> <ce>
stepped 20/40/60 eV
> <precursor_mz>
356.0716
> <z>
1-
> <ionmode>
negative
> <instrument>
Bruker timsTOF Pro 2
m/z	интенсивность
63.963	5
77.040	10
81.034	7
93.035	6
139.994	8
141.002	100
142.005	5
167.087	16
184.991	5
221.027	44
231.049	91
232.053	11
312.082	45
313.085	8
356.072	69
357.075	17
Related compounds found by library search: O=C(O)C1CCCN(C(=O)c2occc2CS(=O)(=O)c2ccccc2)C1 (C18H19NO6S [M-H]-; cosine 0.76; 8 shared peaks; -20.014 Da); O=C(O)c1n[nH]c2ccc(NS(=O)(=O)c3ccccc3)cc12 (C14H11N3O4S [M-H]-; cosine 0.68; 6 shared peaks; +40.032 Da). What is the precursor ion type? [M-H]-. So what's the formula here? C17H15N3O4S. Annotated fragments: 312.082 C16H14N3O2S-, 141.002 C6H5O2S-, 77.040 C6H5-. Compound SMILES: O=C(O)c1ccc(S(=O)(=O)Nc2cnn(Cc3ccccc3)c2)cc1.
